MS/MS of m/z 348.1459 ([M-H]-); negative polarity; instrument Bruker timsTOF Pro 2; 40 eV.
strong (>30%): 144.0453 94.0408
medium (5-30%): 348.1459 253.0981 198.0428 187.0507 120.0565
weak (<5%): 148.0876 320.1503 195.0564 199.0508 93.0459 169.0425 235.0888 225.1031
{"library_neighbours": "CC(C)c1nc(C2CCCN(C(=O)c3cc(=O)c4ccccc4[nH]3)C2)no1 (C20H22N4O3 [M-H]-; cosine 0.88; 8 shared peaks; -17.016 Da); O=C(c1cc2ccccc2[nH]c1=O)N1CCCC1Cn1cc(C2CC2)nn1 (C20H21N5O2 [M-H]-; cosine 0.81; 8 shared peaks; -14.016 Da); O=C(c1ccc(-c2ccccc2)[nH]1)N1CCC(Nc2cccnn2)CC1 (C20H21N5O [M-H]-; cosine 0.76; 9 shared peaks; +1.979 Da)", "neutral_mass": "349.1539", "candidate_formulas": "C11H23N7O4S (-0.1 ppm), C16H23ClF3N3 (-0.2 ppm), C19H19N5O2 (-2.0 ppm), C13H24ClF4N3O (-3.5 ppm), C19H24FNO2S (+5.7 ppm); 53 CHNOPSFCl formulas within 10 ppm", "formula": "C19H19N5O2", "name": "3-{4-[(pyridazin-3-yl)amino]piperidine-1-carbonyl}-1,2-dihydroisoquinolin-1-one", "smiles": "O=C(c1cc2ccccc2c(=O)[nH]1)N1CCC(Nc2cccnn2)CC1"}
